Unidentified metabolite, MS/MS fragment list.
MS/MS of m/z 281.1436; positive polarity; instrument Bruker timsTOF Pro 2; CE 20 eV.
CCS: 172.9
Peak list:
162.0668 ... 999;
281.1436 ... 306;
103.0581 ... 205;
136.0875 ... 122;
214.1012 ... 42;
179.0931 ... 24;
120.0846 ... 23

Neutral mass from [M+H]+: 281.1436 - 1.0073 = 280.1363 Da.
Filtering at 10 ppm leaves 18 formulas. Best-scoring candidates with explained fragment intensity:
C13H20N4OS +1.9 ppm, 100%
C11H25N2O2PS -4.0 ppm, 100%
C12H25ClN2OS -4.6 ppm, 97%
Rather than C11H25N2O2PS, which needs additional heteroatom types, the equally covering C13H20N4OS is selected (+1.9 ppm, RDBE 6).
Consistent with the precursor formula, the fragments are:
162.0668 C8H8N3O+, loss of C5H13NS
136.0875 C7H10N3+, loss of C6H11NOS
103.0581 C5H11S+, loss of C8H10N4O
Which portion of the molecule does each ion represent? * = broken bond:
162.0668 *C(=O)Nc1cnc(C2CC2)nc1
136.0875 *Nc1cnc(C2CC2)nc1
103.0581 *C(CC)CSC
On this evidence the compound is 1-(2-cyclopropylpyrimidin-5-yl)-3-[1-(methylsulfanyl)butan-2-yl]urea (C13H20N4OS), SMILES CCC(CSC)NC(=O)Nc1cnc(C2CC2)nc1.
